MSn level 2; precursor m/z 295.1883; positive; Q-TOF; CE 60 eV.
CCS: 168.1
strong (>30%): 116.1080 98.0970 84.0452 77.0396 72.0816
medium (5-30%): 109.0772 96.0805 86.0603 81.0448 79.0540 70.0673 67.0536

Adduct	[M+H]+
Formula	C13H22N6O2
Fragments	98.0970 C6H12N+, 84.0452 C4H6NO+, 72.0816 C4H10N+
Groups	urea
Smiles	c1(CNC(=O)N2CCCOC(C)C2)nnnn1CC1CC1
